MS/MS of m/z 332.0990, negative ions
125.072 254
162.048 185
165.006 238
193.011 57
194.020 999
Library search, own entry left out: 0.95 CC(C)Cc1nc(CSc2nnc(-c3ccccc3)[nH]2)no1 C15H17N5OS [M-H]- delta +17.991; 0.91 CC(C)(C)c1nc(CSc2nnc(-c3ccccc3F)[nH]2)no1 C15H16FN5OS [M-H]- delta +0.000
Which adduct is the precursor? [M-H]-
Which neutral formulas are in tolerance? C15H16FN5OS (+1.0 ppm), C17H17ClFN3O (+5.6 ppm), C8H21FN5O4PS (+8.1 ppm); 64 CHNOPSFCl formulas within 10 ppm
What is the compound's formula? C15H16FN5OS
MS2 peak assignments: 194.020 C8H5FN3S-, 162.048 C8H5FN3-, 125.072 C6H9N2O-
Candidate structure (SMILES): CC(C)Cc1nc(CSc2nnc(-c3ccccc3F)[nH]2)no1
Instrument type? Bruker timsTOF Pro 2
Which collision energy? 40 eV
Collision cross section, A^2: 179.4
